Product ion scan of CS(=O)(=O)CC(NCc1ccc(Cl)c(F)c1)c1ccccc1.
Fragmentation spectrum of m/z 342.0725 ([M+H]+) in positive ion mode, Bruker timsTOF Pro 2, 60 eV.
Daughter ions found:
strong (over 30%)	103.0546, 104.0624
medium (5 to 30%)	77.0386, 78.0464, 91.0547, 107.0294, 143.0062
weak (up to 5%)	78.9850, 108.0366
CCS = 177.7
